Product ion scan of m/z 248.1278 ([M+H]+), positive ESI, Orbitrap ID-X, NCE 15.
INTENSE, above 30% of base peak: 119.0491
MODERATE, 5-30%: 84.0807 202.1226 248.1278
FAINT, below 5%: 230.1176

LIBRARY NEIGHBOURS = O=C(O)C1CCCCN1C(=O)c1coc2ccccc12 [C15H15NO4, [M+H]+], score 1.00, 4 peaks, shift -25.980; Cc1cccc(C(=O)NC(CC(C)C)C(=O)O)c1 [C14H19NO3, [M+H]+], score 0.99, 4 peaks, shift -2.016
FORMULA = C14H17NO3
DIAGNOSTIC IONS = 84.0807 = tetrahydropyridinium (piperidine type)
NAME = 1-(3-METHYLBENZOYL)PIPERIDINE-2-CARBOXYLIC ACID
SMILES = Cc1cccc(C(=O)N2CCCCC2C(=O)O)c1
